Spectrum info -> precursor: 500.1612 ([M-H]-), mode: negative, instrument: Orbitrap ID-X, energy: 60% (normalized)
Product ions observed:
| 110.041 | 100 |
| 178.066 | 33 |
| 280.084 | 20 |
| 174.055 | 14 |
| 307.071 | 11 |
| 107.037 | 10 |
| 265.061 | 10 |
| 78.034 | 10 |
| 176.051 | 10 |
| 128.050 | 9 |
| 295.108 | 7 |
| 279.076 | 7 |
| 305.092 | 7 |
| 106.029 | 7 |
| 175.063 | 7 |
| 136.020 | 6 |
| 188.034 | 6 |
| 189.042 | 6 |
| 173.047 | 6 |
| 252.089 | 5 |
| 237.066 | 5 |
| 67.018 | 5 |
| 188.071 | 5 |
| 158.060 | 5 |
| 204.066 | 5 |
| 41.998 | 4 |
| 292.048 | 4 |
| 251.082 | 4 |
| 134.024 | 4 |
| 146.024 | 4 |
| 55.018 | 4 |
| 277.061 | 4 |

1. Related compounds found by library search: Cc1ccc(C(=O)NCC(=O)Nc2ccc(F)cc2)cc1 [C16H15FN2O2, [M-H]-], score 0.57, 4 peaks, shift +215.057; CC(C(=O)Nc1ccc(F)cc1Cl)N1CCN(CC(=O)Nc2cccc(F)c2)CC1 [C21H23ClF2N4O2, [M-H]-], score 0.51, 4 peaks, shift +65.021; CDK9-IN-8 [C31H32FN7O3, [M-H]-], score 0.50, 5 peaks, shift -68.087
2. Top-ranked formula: C28H24FN3O5
3. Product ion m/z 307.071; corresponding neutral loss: C11H12FNO
4. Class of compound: Organooxygen compounds / Ethers
5. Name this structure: Cabozantinib
6. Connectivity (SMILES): COc1cc2nccc(Oc3ccc(NC(=O)C4(C(=O)Nc5ccc(F)cc5)CC4)cc3)c2cc1OC
